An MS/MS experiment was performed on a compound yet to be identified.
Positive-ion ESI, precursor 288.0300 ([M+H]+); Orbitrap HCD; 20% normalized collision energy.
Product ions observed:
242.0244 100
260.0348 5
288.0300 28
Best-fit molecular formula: C12H8F3NO2S
Please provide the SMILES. O=C(O)Cc1csc(-c2cccc(C(F)(F)F)c2)n1
